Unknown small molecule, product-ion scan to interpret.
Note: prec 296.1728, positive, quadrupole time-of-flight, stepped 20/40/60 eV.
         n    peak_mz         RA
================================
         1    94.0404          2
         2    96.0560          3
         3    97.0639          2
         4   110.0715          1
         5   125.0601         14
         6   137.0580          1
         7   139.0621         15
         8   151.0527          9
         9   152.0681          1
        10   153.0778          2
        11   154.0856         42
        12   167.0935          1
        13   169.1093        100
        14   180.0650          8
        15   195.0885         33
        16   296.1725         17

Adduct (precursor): [M+H]+. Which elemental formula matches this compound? C13H21N5O3. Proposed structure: c1(NC(=O)NC2(C)CCOC2)c(OC)ncnc1N(C)C. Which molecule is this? 1-[4-(dimethylamino)-6-methoxypyrimidin-5-yl]-3-(3-methyloxolan-3-yl)urea.
